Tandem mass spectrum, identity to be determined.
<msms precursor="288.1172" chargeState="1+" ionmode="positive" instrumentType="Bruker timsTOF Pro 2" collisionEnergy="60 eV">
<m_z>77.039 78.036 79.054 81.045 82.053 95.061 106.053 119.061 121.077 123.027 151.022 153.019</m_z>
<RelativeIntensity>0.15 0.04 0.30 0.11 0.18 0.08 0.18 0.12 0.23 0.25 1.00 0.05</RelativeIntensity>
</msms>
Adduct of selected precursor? [M+H]+
From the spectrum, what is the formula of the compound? C15H17N3OS
Elucidated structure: O=C(NC1CCc2nccn2C1)c1cc2c(s1)CCC2
Which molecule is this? N-{5H,6H,7H,8H-imidazo[1,2-a]pyridin-6-yl}-4H,5H,6H-cyclopenta[b]thiophene-2-carboxamide
